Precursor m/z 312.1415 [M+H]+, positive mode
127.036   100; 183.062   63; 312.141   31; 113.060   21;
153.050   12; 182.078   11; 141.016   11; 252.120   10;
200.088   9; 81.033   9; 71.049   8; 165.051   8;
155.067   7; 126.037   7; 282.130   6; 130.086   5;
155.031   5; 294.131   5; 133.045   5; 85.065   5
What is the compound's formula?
C16H19F2NO3
Anyone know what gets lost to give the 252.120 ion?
C2H4O2
Structure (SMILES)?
COC(=O)C(NC1CCOC1c1ccc(F)c(F)c1)C1CC1
Instrument:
Bruker timsTOF Pro 2
CE:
20/40/60 eV combined
CCS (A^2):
170.3
